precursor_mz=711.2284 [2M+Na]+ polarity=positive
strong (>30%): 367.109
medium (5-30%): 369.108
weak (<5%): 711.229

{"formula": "C18H20N2O3S", "precursor_ion": "C36H40N4NaO6S2+", "rdbe": "10", "instrument": "Bruker timsTOF Pro 2", "collision_energy": "stepped 20/40/60 eV", "ccs": "265.2"}
